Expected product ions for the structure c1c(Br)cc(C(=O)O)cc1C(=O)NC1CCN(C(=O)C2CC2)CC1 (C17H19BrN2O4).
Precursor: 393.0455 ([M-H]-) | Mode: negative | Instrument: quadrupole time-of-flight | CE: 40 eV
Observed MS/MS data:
strong (>30%): 78.919 [Br-] 172.054
medium (5-30%): 146.071
weak (<5%): 175.924
CCS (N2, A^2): 197.6
